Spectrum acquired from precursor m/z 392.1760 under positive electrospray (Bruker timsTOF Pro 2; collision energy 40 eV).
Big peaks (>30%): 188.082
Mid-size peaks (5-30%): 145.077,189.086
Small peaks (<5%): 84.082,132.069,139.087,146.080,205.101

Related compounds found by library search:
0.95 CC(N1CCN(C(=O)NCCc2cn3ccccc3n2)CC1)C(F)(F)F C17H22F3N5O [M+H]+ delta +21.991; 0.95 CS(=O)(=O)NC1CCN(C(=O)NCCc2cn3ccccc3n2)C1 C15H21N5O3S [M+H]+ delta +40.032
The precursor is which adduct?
[M+H]+
Uncharged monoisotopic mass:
391.1678
MolecularFormula:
C18H25N5O3S
Enter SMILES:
n1c(CCNC(=O)N2CCCC(N3CCCS3(=O)=O)C2)cn2ccccc12
